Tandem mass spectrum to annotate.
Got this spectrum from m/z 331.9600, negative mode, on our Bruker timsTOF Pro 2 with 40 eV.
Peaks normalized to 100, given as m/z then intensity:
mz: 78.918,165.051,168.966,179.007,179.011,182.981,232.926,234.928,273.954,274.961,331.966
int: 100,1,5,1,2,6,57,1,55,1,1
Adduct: [M-H-H2O]-
Neutral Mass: 350.9776
Fragments: 273.954 C9H9BrNO2S-; 232.926 C7H6BrO2S-; 168.966 C7H6Br-; 78.918 Br-
Diagnostic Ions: 78.918 = bromide
Formula: C11H14BrNO5S
Smiles: Brc1cc(C)cc(S(=O)(=O)NC(CCO)C(=O)O)c1
